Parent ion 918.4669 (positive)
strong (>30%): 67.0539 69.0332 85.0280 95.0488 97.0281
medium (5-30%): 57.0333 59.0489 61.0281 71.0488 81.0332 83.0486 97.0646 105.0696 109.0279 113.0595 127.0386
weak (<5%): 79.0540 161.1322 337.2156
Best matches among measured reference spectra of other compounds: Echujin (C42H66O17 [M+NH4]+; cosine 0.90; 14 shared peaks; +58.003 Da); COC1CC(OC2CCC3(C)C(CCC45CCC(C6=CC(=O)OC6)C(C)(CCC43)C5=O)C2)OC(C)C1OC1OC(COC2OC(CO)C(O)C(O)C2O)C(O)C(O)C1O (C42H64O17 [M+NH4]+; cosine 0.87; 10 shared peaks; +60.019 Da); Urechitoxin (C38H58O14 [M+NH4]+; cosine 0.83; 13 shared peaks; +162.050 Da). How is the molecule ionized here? [M+NH4]+. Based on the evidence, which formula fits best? C44H68O19. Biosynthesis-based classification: Terpenoids / Steroids / Cardenolides. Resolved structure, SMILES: COC1CC(OC2CCC3(C)C(CCC4C3CCC3(C)C(C5=CC(=O)OC5)C(OC(C)=O)CC43O)C2)OC(C)C1OC1OC(COC2OC(CO)C(O)C(O)C2O)C(O)C(O)C1O. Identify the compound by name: challenge-055. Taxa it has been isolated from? Nerium oleander. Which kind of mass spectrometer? Orbitrap ID-X. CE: NCE 60.
